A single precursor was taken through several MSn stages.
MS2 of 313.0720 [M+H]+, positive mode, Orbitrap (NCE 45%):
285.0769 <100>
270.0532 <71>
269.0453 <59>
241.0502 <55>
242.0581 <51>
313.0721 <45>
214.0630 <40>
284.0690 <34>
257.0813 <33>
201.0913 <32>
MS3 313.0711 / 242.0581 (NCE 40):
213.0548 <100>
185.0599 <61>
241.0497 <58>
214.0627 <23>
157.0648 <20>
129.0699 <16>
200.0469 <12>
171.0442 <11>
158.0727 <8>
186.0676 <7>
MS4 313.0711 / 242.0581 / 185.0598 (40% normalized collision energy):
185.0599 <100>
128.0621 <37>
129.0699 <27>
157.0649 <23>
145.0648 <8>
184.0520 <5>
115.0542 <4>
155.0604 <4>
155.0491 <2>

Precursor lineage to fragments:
C17H13O6+, minus C3H3O2 gives C14H10O4+, minus C2HO2 gives C12H9O2+
What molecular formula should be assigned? C17H12O6
Into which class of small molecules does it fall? Phenylpropanoids and polyketides > Coumarins and derivatives > Furanocoumarins
What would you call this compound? AFLATOXIN B1
Can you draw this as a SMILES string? COc1cc2c(c3oc(=O)c4c(c13)CCC4=O)C1C=COC1O2
Where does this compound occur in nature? Homo sapiens
